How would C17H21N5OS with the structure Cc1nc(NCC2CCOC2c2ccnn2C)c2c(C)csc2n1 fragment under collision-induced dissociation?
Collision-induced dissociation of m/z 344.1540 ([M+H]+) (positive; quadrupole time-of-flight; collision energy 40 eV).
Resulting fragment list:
over 30%: 192.0595
5 to 30%: 153.1028,163.0329,194.0562
up to 5%: 95.0605,123.0919,135.0919,151.0331,165.1030
CCS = 177.8
